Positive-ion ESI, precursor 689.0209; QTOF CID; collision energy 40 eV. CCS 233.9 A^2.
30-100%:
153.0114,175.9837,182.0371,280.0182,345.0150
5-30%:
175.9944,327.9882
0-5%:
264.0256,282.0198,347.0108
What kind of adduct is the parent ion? [2M+H]+
Provide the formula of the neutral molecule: C13H13ClN2O3S2
Label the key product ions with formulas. 182.0371 C9H9ClNO+, 175.9837 C5H6NO2S2+
Does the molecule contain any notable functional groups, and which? amide; sulfonamide; benzene ring; thiophene; aryl chloride
Report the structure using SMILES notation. Cc1ccc(C(=O)NCc2ccc(S(N)(=O)=O)s2)c(Cl)c1
